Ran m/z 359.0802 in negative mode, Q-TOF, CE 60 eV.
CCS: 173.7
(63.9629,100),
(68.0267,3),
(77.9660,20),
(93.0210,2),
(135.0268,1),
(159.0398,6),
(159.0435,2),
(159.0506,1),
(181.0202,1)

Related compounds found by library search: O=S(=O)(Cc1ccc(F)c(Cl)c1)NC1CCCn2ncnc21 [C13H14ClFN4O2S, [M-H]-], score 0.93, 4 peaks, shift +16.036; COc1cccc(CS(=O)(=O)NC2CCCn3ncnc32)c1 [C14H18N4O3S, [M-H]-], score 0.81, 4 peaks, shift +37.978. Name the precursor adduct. [M-H]-. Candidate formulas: C14H15F3N4O2S (+1.9 ppm), C20H13FN4S (+8.3 ppm), C19H15F3N2S (-9.2 ppm); 128 CHNOPSFCl formulas within 10 ppm. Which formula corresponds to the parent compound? C14H15F3N4O2S. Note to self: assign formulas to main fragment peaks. 77.9660 NO2S-; 63.9629 O2S-. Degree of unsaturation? 8. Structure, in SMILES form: S(=O)(=O)(Cc1ccccc1C(F)(F)F)NC1CCCn2ncnc21. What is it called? N-{5H,6H,7H,8H-[1,2,4]triazolo[1,5-a]pyridin-8-yl}-1-[2-(trifluoromethyl)phenyl]methanesulfonamide.
